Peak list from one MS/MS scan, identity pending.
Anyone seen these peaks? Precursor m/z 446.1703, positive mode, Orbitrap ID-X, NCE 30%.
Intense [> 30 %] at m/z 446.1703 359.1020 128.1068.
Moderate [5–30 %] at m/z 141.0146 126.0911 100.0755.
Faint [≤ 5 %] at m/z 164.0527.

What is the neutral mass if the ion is [M+H]+? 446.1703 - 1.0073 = 445.1630 Da.
Formula: C23H25F2N3O2S, -1.2 ppm, RDBE 12 (one of 99 candidates at 5 ppm).
Breaking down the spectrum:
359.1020 C19H17F2N2OS+, loss of morpholine (C4H9NO)
141.0146 C7H3F2O+, loss of C16H23N3OS
128.1068 C7H14NO+, loss of C16H12F2N2OS
126.0911 C7H12NO+, loss of C16H14F2N2OS
100.0755 C5H10NO+, loss of C18H16F2N2OS; methylene-morpholinium
Portions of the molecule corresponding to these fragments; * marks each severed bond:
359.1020 *CCCN(C(=O)c1ccc(F)cc1F)c1nc2c(C)ccc(C)c2s1
141.0146 *C(=O)c1ccc(F)cc1F
128.1068 *CCCN1CCOCC1
126.0911 *CCCN1CCOCC1
The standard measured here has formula C23H25F2N3O2S and structure Cc1ccc(C)c2sc(N(CCCN3CCOCC3)C(=O)c3ccc(F)cc3F)nc12.
